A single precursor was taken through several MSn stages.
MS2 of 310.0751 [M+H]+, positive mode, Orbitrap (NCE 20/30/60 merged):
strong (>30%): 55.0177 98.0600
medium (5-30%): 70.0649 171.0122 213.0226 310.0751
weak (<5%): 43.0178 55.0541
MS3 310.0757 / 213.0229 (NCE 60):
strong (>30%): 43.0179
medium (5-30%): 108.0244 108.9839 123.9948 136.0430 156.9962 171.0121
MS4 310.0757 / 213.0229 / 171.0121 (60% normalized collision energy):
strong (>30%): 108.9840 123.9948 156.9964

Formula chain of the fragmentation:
C14H14ClFN3O2+, minus C5H7NO gives C9H7ClFN2O+, minus C2H2O gives C7H5ClFN2+
Which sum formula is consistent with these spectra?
C14H13ClFN3O2
Identify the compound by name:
6-{[3-(4-chloro-2-fluorophenyl)-1,2,4-oxadiazol-5-yl]methyl}piperidin-2-one
Deduced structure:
O=C1CCCC(Cc2nc(-c3ccc(Cl)cc3F)no2)N1
